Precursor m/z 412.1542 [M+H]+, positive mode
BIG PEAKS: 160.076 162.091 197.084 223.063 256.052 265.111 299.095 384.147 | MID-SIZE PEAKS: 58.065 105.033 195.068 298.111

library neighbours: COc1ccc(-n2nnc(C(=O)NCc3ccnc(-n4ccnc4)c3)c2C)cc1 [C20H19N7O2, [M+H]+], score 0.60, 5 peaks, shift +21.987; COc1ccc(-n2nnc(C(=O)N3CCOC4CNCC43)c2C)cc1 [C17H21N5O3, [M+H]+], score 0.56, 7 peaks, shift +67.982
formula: C21H22ClN5O2
precursor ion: C21H23ClN5O2+
smiles: CCC(C(=O)N1CCN(c2cccc(Cl)c2)CC1)n1nnc2ccccc2c1=O
name: 3-(1-{[4-(3-chlorophenyl)-1-piperazinyl]carbonyl}propyl)-1,2,3-benzotriazin-4(3H)-one
instrument: Orbitrap ID-X
collision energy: 15% (normalized)
